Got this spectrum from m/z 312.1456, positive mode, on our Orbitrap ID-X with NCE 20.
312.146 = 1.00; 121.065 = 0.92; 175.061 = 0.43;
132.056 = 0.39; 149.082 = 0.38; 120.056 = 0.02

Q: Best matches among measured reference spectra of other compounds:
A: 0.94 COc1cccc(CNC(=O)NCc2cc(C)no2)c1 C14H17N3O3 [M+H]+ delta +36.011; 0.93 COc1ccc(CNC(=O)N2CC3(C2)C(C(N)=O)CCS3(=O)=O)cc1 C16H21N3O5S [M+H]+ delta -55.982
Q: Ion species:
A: [M+H]+
Q: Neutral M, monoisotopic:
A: 311.1382
Q: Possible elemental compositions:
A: C16H17N5O2 (+0.3 ppm), C8H19ClFN9O (-0.6 ppm), C13H21ClF3N3 (+2.3 ppm), C11H18ClN9 (+3.1 ppm), C11H17F4N5O (+4.5 ppm); 14 CHNOPSFCl formulas within 5 ppm
Q: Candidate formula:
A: C16H17N5O2
Q: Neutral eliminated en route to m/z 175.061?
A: C8H11NO
Q: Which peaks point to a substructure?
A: 121.065 = methoxybenzyl
Q: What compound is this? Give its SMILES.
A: COc1ccc(CNC(=O)NCc2nnc3ccccn23)cc1
Q: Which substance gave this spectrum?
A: 1-(4-methoxybenzyl)-3-([1,2,4]triazolo[4,3-a]pyridin-3-ylmethyl)urea
